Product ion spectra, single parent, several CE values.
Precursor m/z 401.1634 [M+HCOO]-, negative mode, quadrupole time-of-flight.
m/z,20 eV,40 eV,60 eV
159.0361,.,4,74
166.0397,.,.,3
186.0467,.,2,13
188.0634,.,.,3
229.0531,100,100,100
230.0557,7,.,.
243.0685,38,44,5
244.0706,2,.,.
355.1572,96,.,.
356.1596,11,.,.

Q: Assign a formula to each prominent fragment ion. 355.1572 C19H20FN4O2-; 243.0685 C12H8FN4O-; 229.0531 C11H6FN4O-
What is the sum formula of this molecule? C19H21FN4O2
What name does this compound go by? 1-(4-fluorophenyl)-5-[(1-hydroxy-4-methylcyclohexyl)methyl]-1H,4H,5H-pyrazolo[3,4-d]pyrimidin-4-one
Structure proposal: CC1CCC(O)(Cn2cnc3c(cnn3-c3ccc(F)cc3)c2=O)CC1
